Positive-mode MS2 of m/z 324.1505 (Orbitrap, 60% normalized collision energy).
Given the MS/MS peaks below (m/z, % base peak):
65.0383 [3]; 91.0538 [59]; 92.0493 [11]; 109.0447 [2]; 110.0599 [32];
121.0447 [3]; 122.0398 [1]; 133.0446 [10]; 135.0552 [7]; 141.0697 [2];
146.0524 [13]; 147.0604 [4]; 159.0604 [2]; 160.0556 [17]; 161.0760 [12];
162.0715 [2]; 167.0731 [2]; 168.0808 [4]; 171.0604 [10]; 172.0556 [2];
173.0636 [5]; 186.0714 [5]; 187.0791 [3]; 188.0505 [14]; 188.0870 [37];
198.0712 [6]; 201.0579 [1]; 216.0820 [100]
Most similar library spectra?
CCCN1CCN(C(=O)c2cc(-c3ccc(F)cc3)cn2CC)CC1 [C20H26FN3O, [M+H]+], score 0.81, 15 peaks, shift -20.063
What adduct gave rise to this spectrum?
[M+H]+
Which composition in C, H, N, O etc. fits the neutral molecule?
C19H18FN3O
How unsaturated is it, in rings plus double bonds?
12
Identified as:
1-ETHYL-4-(4-FLUOROPHENYL)-N-[(PYRIDIN-2-YL)METHYL]-1H-PYRROLE-2-CARBOXAMIDE
Connectivity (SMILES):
c1c(-c2ccc(F)cc2)cc(C(=O)NCc2ccccn2)n1CC
